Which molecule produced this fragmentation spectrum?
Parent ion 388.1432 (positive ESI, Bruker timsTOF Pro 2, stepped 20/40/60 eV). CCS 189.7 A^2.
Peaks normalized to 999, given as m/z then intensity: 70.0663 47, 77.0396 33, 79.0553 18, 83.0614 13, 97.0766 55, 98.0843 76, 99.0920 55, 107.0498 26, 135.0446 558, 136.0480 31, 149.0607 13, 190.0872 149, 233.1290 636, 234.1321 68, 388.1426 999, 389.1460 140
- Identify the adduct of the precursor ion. [M+H]+
- Composition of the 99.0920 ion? C5H11N2+
- Are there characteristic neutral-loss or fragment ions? 77.0396 = phenyl
- Formula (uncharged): C20H22ClN3O3
- Moieties: carboxylic acid, amide, tertiary amine, benzene ring, piperazine, aryl chloride
- Output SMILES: O=C(CN1CCN(Cc2cccc(C(=O)O)c2)CC1)Nc1ccccc1Cl
- Structure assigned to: 3-[(4-{[(2-chlorophenyl)carbamoyl]methyl}piperazin-1-yl)methyl]benzoic acid
